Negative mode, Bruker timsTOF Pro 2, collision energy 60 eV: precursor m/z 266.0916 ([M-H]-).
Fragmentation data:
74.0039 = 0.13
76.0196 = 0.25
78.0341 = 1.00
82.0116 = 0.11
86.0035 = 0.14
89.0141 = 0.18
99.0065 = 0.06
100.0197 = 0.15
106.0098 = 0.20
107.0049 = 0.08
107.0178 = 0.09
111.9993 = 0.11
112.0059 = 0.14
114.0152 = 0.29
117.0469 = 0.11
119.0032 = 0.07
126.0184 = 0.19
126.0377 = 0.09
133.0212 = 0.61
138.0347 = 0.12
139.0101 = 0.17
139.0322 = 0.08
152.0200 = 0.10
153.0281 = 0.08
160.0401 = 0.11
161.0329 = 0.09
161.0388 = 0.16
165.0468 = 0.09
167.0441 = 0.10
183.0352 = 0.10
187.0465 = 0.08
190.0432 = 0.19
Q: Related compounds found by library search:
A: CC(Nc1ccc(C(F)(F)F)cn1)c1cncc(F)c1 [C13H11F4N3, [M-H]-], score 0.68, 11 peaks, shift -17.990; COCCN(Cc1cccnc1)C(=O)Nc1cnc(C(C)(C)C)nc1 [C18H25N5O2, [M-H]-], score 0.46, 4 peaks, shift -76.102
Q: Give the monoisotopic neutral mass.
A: 267.0983
Q: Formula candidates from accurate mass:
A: C8H10FN9O (-1.3 ppm), C13H12F3N3 (+2.0 ppm), C12H17ClF3N (-4.8 ppm), C15H13N3O2 (-7.1 ppm), C10H13N5O4 (+7.9 ppm); 19 CHNOPSFCl formulas within 10 ppm
Q: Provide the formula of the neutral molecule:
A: C13H12F3N3
Q: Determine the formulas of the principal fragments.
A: 106.0098 C6HFN-; 78.0341 C5H4N-; 76.0196 C5H2N-
Q: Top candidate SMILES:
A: CC(Nc1ccc(C(F)(F)F)cn1)c1ccncc1
